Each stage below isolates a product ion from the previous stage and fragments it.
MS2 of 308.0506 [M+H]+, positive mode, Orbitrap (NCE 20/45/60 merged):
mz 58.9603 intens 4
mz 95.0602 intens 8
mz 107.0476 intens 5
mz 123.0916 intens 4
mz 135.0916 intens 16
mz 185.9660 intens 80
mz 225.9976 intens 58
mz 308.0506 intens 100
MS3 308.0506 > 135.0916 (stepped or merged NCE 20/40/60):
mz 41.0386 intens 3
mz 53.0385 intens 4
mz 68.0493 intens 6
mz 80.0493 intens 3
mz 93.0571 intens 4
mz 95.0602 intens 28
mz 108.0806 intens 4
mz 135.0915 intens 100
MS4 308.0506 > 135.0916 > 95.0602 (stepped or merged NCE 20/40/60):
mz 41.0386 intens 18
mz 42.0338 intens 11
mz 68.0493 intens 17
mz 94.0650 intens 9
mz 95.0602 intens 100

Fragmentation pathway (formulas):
C12H15BrN5+ -(C4H4BrN3)-> C8H11N2+ -(C3H4)-> C5H7N2+
formula	C12H14BrN5
smiles	Cc1cnn(CC2CN(c3ncc(Br)cn3)C2)c1
